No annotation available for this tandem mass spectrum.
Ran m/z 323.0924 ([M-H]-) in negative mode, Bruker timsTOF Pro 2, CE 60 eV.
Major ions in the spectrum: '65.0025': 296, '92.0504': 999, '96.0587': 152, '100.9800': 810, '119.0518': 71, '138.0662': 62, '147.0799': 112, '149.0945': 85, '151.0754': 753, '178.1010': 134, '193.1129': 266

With [M-H]- as the ion type, we get M = 323.0924 + 1.0073 = 324.0997.
Formula: C14H17ClN4O3, +2.3 ppm, RDBE 8 (one of 71 candidates at 10 ppm).
Main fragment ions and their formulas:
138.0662 C6H8N3O-, loss of C8H8ClNO2
100.9800 C4H2ClO-, loss of C10H14N4O2
96.0587 C4H6N3-, loss of C10H10ClNO3
92.0504 C6H6N-, loss of C8H10ClN3O3
65.0025 C4HO-, loss of C10H15ClN4O2
Give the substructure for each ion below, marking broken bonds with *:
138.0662 *CC(*)c1nc(COC)n[nH]1
100.9800 *c1ccoc1Cl
65.0025 *c1ccoc1*
Assigned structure COCc1n[nH]c(C2CCCCN2C(=O)c2ccoc2Cl)n1; molecular formula C14H17ClN4O3.
